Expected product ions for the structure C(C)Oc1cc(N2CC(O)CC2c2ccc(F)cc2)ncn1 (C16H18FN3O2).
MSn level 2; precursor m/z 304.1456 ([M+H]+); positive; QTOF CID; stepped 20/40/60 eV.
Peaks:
82.0284:7[C4H4NO+] 110.0235:7 127.0543:9[C10H7+] 146.0529:10[C10H7F+] 154.0613:22[C6H8N3O2+] 159.0606:7 185.0636:9 186.0708:10 214.0665:9 276.1146:25[C14H15FN3O2+] 304.1461:100[C16H19FN3O2+]
